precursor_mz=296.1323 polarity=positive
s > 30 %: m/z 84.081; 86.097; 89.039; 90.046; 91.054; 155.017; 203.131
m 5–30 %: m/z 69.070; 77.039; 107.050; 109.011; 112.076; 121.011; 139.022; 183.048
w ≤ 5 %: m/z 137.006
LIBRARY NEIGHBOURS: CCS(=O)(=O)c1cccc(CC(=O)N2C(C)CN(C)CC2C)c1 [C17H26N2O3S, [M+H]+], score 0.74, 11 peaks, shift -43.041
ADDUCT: [M+H]+
NEUTRAL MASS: 295.1242
FORMULA: C15H21NO3S
DIAGNOSTIC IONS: 91.054 = benzyl/tropylium, 84.081 = tetrahydropyridinium (piperidine type)
GROUPS: amide, sulfone, benzene ring, piperidine
SMILES: CCS(=O)(=O)c1cccc(CC(=O)N2CCCCC2)c1
INSTRUMENT: Bruker timsTOF Pro 2
COLLISION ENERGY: 60 eV
CCS: 173.6
